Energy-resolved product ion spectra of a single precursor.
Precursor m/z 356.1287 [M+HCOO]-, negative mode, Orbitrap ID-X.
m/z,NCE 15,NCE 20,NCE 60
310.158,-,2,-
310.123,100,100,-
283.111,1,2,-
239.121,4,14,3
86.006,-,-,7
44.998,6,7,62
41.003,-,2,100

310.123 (C14H20N3O3S-) rules the low-energy spectrum, and 41.003 (C2HO-) rules the high-energy one.
{"fragments": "310.123 C14H20N3O3S-, 41.003 C2HO-", "formula": "C14H21N3O3S", "smiles": "O=C(NCC1(N2CCOCC2)CCSCC1)c1ccno1"}
